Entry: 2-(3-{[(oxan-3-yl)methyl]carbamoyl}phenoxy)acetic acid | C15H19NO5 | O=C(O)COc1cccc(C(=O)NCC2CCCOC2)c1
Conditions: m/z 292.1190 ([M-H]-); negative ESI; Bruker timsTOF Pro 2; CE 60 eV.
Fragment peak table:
93.0341(100%) C6H5O- / 148.0402(77%) C8H6NO2- / 234.1132(13%) C13H16NO3- / 92.0261(9%) C6H4O- / 118.0301(3%) C7H4NO- / 107.0489(3%) C7H7O-
CCS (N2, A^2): 179.2
